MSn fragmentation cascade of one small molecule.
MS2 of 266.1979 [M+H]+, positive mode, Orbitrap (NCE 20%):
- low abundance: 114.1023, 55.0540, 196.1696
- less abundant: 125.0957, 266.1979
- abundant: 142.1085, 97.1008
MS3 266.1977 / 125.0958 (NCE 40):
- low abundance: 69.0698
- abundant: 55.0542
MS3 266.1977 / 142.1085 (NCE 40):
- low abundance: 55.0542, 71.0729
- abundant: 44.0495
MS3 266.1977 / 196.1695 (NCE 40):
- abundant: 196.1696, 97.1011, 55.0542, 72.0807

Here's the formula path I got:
C13H24N5O+, minus C5H11N5 gives C8H13O+
C13H24N5O+, minus C8H12O gives C5H12N5+
C13H24N5O+, minus CH2N4 gives C12H22NO+
{"formula": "C13H23N5O", "smiles": "CC(CN(C)C(=O)C1CCCC1(C)C)c1nn[nH]n1"}
